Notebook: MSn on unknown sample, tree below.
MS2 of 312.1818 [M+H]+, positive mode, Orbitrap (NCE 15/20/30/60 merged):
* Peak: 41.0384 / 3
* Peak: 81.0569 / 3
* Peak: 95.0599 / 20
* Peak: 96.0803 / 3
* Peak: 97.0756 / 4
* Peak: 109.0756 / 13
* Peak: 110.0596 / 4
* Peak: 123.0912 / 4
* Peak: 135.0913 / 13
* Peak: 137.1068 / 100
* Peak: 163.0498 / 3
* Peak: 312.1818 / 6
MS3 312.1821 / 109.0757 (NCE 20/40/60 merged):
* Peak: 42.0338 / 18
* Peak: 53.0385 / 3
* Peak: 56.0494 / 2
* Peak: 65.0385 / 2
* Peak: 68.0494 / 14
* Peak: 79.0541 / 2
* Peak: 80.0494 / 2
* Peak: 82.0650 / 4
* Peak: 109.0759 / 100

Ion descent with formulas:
C17H22N5O+, minus C11H13N3O gives C6H9N2+
What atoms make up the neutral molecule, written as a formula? C17H21N5O
Top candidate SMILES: CCCn1nc(C)cc1CN(C)C(=O)c1cn2ccccc2n1
